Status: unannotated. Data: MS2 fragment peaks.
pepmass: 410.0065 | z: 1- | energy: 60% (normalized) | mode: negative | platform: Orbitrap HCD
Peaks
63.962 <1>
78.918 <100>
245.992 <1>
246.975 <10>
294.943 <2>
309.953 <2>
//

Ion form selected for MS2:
[M-H]-
Monoisotopic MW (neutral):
411.0140
Report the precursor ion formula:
C17H17BrNO4S-
Which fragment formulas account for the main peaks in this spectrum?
78.918 Br-
Deduce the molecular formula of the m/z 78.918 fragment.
Br-
Which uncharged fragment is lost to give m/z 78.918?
C17H17NO4S
Signature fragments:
78.918 = bromide
Formula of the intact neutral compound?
C17H18BrNO4S
RDBE:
9
Substructures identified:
carboxylic acid; sulfonamide; benzene ring; aryl bromide
Compound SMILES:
CC(C)C(NS(=O)(=O)c1ccc(-c2ccc(Br)cc2)cc1)C(=O)O
